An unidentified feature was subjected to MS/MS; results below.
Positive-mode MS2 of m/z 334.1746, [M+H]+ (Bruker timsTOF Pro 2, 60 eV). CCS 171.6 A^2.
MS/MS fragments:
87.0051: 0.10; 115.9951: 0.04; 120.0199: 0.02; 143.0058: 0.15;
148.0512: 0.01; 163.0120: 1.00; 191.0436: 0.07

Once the [M+H]+ adduct is accounted for, M = 334.1746 - 1.0073 = 333.1673 Da.
Taking C15H22F3N3O2 from the 33 candidates at 10 ppm (+2.7 ppm error, RDBE 5).
Explaining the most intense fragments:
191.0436 C7H6F3N2O+, loss of C8H17NO
163.0120 C5H2F3N2O+, loss of C10H21NO
Fragment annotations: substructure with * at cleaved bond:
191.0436 *C(=O)c1cn(CC)nc1C(F)(F)F
163.0120 *C(=O)c1cn(*)nc1C(F)(F)F
Conclusion: 4-[1-ethyl-3-(trifluoromethyl)-1H-pyrazole-4-carbonyl]-2-(propan-2-yl)-1,4-oxazepane, C15H22F3N3O2, CCn1cc(C(=O)N2CCCOC(C(C)C)C2)c(C(F)(F)F)n1.
